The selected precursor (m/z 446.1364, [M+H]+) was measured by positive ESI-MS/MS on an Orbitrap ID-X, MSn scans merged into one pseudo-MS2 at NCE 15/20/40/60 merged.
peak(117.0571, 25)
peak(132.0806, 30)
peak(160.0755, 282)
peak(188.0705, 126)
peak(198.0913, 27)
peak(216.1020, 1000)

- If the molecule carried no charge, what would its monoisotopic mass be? 445.1292
- Formula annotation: C23H24ClNO6
- Parent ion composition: C23H25ClNO6+
- Assign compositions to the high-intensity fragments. 216.1020 C13H14NO2+; 188.0705 C11H10NO2+; 160.0755 C10H10NO+
- Functional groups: carboxylic acid; ketone; benzene ring; aryl chloride
- Give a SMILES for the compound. CCOc1cc(C2C3=C(CCCC3=O)NC3=C2C(=O)CCC3)cc(Cl)c1OCC(=O)O
